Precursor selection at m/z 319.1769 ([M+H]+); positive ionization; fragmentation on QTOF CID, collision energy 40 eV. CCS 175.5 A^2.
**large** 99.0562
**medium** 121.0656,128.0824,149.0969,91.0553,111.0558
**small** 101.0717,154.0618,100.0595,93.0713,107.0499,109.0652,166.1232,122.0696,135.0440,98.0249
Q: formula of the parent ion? C16H23N4O3+
For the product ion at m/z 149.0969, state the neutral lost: C6H10N4O2
Molecular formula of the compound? C16H22N4O3
Degrees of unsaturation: 8
Enter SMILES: Cc1ccc(OCC(C)NC(=O)NCCc2nc(C)no2)cc1
